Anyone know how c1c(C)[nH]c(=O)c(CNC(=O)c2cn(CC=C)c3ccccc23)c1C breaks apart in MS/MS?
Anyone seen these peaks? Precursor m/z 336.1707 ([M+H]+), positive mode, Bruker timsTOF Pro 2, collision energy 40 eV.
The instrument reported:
mz|RelativeIntensity|label
108.081|8|C7H10N+
124.076|3|C7H10NO+
129.070|7|
136.076|63|C8H10NO+
156.045|3|C10H6NO+
156.081|17|C11H10N+
158.096|2|C11H12N+
184.076|100|C12H10NO+
Ion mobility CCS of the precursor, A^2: 185.1
